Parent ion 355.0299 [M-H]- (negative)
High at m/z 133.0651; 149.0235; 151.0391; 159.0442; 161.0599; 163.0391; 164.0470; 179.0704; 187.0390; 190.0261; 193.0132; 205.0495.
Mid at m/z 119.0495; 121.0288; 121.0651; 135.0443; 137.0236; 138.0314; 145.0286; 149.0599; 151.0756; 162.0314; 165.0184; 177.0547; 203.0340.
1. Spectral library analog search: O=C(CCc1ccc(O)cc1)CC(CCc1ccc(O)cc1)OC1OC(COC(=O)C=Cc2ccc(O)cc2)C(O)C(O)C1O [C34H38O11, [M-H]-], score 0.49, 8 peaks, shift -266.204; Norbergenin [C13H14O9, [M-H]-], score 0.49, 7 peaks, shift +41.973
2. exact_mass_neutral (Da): 356.0380
3. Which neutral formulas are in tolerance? C8H19ClFN2O6PS (-0.6 ppm), C14H12O11 (-2.2 ppm), C10H11ClF6N2O3 (+2.6 ppm), C10H20Cl2FO6P (+3.7 ppm); 78 CHNOPSFCl formulas within 5 ppm
4. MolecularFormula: C14H12O11
5. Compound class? Benzenoids > Benzene and substituted derivatives
6. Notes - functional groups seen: carboxylic acid, lactone, phenol, benzene ring
7. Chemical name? (2R)-2-[(3S)-3-carboxy-5,6,7-trihydroxy-1-oxo-3,4-dihydro-1H-2-benzopyran-4-yl]butanedioic acid
8. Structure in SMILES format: O=C(O)CC(C(=O)O)C1c2c(cc(O)c(O)c2O)C(=O)OC1C(=O)O
9. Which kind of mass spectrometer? Orbitrap ID-X
10. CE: 60% (normalized)
